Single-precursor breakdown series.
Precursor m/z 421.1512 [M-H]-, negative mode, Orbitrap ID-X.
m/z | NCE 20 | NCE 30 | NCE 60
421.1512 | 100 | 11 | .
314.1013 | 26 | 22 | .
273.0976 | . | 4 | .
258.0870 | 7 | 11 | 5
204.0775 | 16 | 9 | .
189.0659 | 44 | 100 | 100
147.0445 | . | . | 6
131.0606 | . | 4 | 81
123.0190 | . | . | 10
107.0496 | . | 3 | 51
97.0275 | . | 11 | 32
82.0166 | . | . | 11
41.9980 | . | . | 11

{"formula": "C22H22N4O5", "smiles": "COc1ccc(N2CC(c3nnc(NC(=O)COc4ccc(C)cc4)o3)CC2=O)cc1"}
